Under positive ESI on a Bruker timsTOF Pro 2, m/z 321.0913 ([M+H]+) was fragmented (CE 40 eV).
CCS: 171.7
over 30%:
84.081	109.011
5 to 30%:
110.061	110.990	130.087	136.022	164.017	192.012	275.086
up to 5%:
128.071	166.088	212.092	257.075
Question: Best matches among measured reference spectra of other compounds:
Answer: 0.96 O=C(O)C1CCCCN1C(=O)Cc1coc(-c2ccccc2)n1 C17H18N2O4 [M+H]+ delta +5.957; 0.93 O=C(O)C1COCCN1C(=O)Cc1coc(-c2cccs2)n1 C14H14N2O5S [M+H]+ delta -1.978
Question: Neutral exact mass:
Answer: 320.0831
Question: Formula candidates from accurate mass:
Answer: C14H21ClO4S (-2.8 ppm), C15H16N2O4S (+3.0 ppm), C16H17FN2S2 (+7.2 ppm), C14H19F2O2PS (+9.0 ppm); 81 CHNOPSFCl formulas within 10 ppm
Question: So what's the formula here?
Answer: C15H16N2O4S
Question: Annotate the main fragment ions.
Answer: 192.012 C9H6NO2S+, 164.017 C8H6NOS+, 136.022 C7H6NS+, 130.087 C6H12NO2+, 84.081 C5H10N+
Question: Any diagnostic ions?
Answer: 84.081 = tetrahydropyridinium (piperidine type)
Question: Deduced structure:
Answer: O=C(O)C1CCCCN1C(=O)Cc1coc(-c2cccs2)n1
